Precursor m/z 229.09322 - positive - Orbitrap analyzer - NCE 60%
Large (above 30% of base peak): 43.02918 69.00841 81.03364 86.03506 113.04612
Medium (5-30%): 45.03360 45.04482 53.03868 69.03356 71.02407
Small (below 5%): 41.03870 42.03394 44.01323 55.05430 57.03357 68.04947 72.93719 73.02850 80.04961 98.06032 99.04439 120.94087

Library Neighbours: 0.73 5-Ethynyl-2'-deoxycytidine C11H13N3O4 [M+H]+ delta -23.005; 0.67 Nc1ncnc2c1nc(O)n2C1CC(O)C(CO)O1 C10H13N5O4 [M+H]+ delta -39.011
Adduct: [M+H]+
Formula: C8H12N4O4
Fragments: 113.04612 C3H5N4O+, 81.03364 C5H5O+, 69.03356 C4H5O+, 53.03868 C4H5+, 45.03360 C2H5O+
Smiles: Nc1ncn(C2CC(O)C(CO)O2)c(=O)n1
Name: Decitabine
